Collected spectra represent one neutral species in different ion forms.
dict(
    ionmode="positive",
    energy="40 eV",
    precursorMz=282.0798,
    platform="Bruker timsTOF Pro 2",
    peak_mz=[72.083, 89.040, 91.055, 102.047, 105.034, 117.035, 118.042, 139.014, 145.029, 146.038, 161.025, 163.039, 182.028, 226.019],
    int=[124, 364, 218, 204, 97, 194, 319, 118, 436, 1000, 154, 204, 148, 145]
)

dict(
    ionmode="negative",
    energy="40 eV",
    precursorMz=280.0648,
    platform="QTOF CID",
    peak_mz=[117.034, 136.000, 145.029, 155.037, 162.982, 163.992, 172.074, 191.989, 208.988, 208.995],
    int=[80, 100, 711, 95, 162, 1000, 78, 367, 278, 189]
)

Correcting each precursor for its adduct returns 281.0725 from 282.0798 as [M+H]+; 281.0721 from 280.0648 as [M-H]-.
FORMULA: C13H15NO4S
FRAGMENTS: from the [M+H]+ precursor, 182.028 C8H8NO2S+, 146.038 C9H6O2+, 145.029 C9H5O2+, 118.042 C8H6O+, 102.047 C8H6+
SMILES: CC(C)CNS(=O)(=O)c1ccc2oc(=O)ccc2c1
